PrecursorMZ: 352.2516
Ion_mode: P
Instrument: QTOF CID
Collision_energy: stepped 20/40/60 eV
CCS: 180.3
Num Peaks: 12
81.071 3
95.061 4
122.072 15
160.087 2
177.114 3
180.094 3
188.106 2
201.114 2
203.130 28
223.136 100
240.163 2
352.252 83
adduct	[M+H]+
formula	C18H30FN5O
smiles	COC1CCC(NCC2CC(F)CN2c2ccnc(N(C)C)n2)CC1
